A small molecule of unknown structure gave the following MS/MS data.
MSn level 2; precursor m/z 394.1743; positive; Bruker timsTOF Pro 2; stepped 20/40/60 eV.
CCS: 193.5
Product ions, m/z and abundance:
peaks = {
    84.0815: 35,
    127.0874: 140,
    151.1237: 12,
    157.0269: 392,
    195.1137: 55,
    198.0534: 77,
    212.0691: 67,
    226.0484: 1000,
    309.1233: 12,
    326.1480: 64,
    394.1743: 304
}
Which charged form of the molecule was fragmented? [M+H]+. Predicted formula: C20H22F3N3O2. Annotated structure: Cn1c(C(=O)N2CCC(NC(=O)C3CC3)CC2)cc2cc(C(F)(F)F)ccc21.
